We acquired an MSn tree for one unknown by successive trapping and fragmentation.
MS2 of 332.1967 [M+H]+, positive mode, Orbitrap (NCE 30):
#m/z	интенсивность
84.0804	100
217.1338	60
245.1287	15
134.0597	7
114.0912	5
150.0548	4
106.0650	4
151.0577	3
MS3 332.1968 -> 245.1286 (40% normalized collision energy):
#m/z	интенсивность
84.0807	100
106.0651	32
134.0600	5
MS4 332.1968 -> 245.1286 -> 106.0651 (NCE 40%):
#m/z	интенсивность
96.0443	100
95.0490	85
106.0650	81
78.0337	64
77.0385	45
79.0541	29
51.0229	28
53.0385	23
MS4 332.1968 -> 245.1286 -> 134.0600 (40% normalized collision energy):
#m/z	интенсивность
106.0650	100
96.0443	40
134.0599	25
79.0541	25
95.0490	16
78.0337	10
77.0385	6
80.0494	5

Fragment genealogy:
C18H26N3O3+ -(C4H9NO)-> C14H17N2O2+ -(C7H9NO2)-> C7H8N+
C18H26N3O3+ -(C4H9NO)-> C14H17N2O2+ -(C6H9NO)-> C8H8NO+
formula	C18H25N3O3
smiles	CC(C(=O)N1CCCCC1C(=O)N1CCOCC1)c1cccnc1
